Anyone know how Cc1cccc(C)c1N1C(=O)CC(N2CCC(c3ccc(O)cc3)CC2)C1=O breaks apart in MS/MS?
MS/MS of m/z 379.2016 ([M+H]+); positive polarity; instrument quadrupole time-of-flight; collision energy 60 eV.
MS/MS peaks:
strong (>30%): 202.0870 189.1058 188.1075 184.0765 174.0918 160.0758 156.0811 148.0761 134.0969 133.0652 132.0812 110.0606 107.0495 105.0703 96.0450 82.0657
medium (5-30%): 120.0815 119.0496 84.0813
